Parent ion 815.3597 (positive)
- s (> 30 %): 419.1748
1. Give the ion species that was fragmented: [2M+Na]+
2. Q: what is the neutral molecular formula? C23H25FN2O3
3. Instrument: Bruker timsTOF Pro 2
4. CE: 20/40/60 eV combined
5. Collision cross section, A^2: 282.3
